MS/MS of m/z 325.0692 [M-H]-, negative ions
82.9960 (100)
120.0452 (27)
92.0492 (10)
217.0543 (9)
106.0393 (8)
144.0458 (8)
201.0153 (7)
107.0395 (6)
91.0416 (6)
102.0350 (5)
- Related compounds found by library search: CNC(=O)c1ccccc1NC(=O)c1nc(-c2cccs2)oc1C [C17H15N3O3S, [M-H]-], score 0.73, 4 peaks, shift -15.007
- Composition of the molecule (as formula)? C14H18N2O3S2
- What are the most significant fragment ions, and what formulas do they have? 120.0452 C7H6NO-, 102.0350 C7H4N-, 92.0492 C6H6N-, 82.9960 C4H3S-
- Give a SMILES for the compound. COc1cc(NCc2ccsc2)ccc1S(=O)(=O)N(C)C
- Name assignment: 2-methoxy-N,N-dimethyl-4-{[(thiophen-3-yl)methyl]amino}benzene-1-sulfonamide
- Instrument: Bruker timsTOF Pro 2
- Which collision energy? 60 eV
- Collision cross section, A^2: 177.2
